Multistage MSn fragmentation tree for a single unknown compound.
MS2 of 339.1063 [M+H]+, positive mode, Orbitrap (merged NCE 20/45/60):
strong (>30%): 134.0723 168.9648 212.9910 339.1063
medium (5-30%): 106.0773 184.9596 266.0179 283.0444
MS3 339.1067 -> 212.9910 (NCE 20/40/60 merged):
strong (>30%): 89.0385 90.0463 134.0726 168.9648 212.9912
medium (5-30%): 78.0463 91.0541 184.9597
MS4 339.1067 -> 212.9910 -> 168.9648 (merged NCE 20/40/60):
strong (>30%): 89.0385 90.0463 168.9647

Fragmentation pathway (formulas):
C16H24BrN2O+ -(C7H14N2)-> C9H10BrO+ -(C2H4O)-> C7H6Br+
Formula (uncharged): C16H23BrN2O
Structure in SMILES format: CCOc1ccc(Br)cc1CNC1CN2CCC1CC2
